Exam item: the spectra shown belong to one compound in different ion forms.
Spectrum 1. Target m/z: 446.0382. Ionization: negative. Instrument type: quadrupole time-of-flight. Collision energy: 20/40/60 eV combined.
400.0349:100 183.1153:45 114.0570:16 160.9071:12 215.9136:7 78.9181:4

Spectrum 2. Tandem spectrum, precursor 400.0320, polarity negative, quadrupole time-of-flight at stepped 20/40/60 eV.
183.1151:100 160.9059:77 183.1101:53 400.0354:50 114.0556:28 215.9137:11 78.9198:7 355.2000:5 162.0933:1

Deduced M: 401.0400 from 446.0382 as [M+HCOO]-; 401.0393 from 400.0320 as [M-H]-.
Question: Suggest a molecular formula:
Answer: C15H20BrN3O3S
Question: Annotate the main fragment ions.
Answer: from the [M+HCOO]- precursor, 400.0349 C15H19BrN3O3S-, 215.9136 C6H3BrNOS-, 183.1153 C9H15N2O2-, 160.9071 C4H2BrS-, 114.0570 C5H8NO2-
Question: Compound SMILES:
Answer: O=C(NCc1cc(Br)cs1)N1CCN(C(=O)C2CCCO2)CC1
